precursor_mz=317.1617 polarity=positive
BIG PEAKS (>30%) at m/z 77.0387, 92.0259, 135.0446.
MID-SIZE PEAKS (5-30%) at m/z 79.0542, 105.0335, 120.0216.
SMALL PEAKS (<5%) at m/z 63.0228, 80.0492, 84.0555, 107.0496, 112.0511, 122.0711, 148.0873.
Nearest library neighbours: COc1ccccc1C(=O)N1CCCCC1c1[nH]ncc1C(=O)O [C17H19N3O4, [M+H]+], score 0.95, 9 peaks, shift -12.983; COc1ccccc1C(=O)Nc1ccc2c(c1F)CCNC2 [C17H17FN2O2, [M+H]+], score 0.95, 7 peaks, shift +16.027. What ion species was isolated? [M+H]+. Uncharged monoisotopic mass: 316.1535. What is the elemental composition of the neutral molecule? C16H20N4O3. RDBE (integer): 9. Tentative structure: COc1ccccc1C(=O)NCC1CCC(c2nc(C)n[nH]2)O1. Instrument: Bruker timsTOF Pro 2. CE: 60 eV. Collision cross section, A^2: 175.1.
